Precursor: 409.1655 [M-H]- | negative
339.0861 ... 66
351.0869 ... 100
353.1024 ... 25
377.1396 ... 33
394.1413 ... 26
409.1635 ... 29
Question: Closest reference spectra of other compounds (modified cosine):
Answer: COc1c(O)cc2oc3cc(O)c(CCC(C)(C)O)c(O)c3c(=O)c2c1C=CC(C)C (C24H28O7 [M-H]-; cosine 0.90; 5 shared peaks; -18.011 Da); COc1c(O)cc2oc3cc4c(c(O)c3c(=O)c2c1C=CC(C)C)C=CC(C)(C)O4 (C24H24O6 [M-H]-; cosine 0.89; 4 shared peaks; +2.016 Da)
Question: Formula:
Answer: C24H26O6
Question: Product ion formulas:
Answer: 394.1413 C23H22O6-, 377.1396 C23H21O5-, 353.1024 C20H17O6-, 351.0869 C20H15O6-, 339.0861 C19H15O6-
Question: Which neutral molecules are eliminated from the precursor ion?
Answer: CH3 (a methyl radical) to 394.1413, CH4O (methanol) to 377.1396, C4H8 (butene) to 353.1024
Question: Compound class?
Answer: Organoheterocyclic compounds / Benzopyrans
Question: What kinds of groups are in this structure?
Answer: phenol; methoxy; benzene ring; prenyl
Question: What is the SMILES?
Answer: COc1c(O)cc2oc3cc4c(c(O)c3c(=O)c2c1CC=C(C)C)CCC(C)(C)O4
Question: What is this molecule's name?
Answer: 3-isomangostin
Question: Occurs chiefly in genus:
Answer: Garcinia
Question: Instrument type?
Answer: Orbitrap ID-X
Question: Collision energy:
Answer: 45% (normalized)
